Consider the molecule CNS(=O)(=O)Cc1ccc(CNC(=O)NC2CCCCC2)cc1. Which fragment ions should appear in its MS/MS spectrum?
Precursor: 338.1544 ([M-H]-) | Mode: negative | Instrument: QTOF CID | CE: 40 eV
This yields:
- 63.964|4 O2S-
- 64.972|8 HO2S-
- 92.990|34 CH3NO2S-
- 93.998|53 CH4NO2S-
- 118.067|100 C8H8N-
- 132.084|13
Ion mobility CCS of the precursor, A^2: 178.0
